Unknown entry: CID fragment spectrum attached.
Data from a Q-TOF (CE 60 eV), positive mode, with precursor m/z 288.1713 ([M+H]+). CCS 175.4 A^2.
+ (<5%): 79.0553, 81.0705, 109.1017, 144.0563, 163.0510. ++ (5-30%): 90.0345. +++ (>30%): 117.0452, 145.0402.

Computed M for [M+H]+: 288.1713 - 1.0073 = 287.1640
We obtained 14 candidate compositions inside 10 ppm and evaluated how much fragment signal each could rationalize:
C9H21N9S -0.1 ppm, 66%
C13H22FN3O3 -1.7 ppm, 68%
C16H21N3O2 +2.3 ppm, 100%
C14H26NO3P -3.5 ppm, 92%
C15H26ClNO2 -4.1 ppm, 92%
Final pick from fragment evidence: C16H21N3O2, at +2.3 ppm, RDBE 8.
Working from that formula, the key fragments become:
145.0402 C8H5N2O+, loss of C8H17NO
144.0563 C8H6N3+, loss of C8H16O2
117.0452 C7H5N2+, loss of C9H17NO2
Bond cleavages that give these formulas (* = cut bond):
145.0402 *C(=O)c1c[nH]c2cccnc12
117.0452 *c1c[nH]c2cccnc12
Candidate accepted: CC1(C)CC(NC(=O)c2c[nH]c3cccnc23)C(C)(C)O1, C16H21N3O2.
